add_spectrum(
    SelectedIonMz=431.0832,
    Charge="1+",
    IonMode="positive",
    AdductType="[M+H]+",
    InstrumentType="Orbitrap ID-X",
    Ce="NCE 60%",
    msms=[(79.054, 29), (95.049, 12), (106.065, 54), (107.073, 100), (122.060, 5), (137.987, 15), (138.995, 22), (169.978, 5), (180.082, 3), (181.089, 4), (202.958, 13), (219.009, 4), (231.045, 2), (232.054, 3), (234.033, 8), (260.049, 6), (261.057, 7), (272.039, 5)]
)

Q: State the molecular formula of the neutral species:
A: C21H19ClN2O4S
Q: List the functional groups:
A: amide, methoxy, aniline nitrogen, sulfonamide, benzene ring, aryl chloride
Q: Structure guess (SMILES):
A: COc1ccc(NC(=O)c2ccc(Cl)c(S(=O)(=O)Nc3cccc(C)c3)c2)cc1
Q: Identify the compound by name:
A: 4-chloro-N-(4-methoxyphenyl)-3-(3-toluidinosulfonyl)benzamide
